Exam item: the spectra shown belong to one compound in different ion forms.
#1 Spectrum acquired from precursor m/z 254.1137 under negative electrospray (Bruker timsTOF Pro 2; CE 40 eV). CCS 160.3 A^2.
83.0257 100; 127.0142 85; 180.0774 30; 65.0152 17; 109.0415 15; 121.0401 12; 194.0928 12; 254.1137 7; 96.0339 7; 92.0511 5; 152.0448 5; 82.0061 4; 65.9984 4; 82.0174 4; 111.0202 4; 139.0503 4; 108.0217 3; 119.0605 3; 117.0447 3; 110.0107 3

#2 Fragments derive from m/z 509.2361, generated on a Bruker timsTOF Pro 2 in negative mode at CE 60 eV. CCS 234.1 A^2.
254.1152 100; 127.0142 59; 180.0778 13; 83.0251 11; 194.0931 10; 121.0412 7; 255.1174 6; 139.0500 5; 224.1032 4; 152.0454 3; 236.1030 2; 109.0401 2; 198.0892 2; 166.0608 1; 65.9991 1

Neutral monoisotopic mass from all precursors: 255.1210 from 254.1137 as [M-H]-, 255.1217 from 509.2361 as [2M-H]-.
1. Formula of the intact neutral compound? C11H17N3O4
2. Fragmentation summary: from the [2M-H]- precursor, 254.1152 C11H16N3O4-; 194.0931 C9H12N3O2-; 180.0778 C8H10N3O2-; 139.0500 C6H7N2O2-; 83.0251 C3H3N2O-
3. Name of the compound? 5-[6-(hydroxymethyl)-2,2-dimethylmorpholine-4-carbonyl]-2,3-dihydro-1H-pyrazol-3-one
4. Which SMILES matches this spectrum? CC1(C)CN(C(=O)c2cc(=O)[nH][nH]2)CC(CO)O1
